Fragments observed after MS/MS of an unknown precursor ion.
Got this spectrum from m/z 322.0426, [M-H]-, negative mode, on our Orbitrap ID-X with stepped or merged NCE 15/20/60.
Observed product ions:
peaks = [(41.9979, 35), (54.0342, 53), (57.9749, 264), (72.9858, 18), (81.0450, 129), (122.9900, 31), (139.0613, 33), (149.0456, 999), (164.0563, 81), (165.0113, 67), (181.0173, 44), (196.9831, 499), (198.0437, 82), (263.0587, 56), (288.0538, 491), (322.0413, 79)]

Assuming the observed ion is [M-H]-, M is 322.0426 + 1.0073 = 323.0499 Da.
Against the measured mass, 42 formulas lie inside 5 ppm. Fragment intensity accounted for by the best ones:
C9H11F2N5O4S -0.3 ppm, 64%
C8H9F3N7O2P -2.7 ppm, 63%
C12H10FN5O3S +3.2 ppm, 64%
C9H9ClF3N7O -3.2 ppm, 63%
C12H13N5O2S2 -3.7 ppm, 100%
The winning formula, C12H13N5O2S2, shows a -3.7 ppm deviation and RDBE 9.
What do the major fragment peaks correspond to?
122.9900 C6H3OS-, loss of C6H9N5OS
81.0450 C4H5N2-, loss of C8H7N3O2S2
57.9749 CNS-, loss of C11H12N4O2S
41.9979 CNO-, loss of C11H12N4OS2; cyanate
Assign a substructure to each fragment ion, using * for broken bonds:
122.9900 *C(=O)Cc1cccs1
81.0450 *c1ccnn1C
Record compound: 1-methyl-N-{[2-(2-thienylacetyl)hydrazino]carbothioyl}-1H-pyrazole-5-carboxamide [C12H13N5O2S2] Cn1nccc1C(=O)NC(=S)NNC(=O)Cc1cccs1
